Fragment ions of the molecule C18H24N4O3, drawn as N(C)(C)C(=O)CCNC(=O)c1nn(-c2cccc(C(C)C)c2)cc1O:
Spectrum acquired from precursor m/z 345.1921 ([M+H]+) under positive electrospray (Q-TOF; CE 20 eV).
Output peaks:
300.135 (100)
258.125 (32)
229.098 (23)
345.193 (13)
283.108 (3)
246.125 (3)
100.076 (2)
